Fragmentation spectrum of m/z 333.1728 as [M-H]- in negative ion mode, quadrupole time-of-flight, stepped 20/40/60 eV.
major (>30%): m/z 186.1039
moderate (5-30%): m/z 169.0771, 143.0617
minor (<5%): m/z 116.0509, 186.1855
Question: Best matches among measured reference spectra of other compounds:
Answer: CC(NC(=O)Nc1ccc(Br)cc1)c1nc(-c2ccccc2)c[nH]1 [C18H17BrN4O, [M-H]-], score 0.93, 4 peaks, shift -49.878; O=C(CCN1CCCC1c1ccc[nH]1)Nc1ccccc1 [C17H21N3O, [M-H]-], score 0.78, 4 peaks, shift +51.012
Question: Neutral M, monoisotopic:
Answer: 334.1794
Question: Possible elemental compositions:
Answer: C17H23FN4O2 (-1.3 ppm), C20H22N4O (+2.1 ppm), C15H22F4N4 (+6.0 ppm), C16H28ClFN2O2 (-6.8 ppm), C13H27N4O4P (+9.2 ppm); 31 CHNOPSFCl formulas within 10 ppm
Question: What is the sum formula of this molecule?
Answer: C20H22N4O
Question: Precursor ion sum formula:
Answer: C20H21N4O-
Question: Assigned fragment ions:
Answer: 186.1039 C11H12N3-; 169.0771 C11H9N2-; 143.0617 C9H7N2-
Question: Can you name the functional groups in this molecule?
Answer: urea, benzene ring, imidazole
Question: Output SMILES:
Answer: CC(NC(=O)NCCc1ccccc1)c1nc(-c2ccccc2)c[nH]1
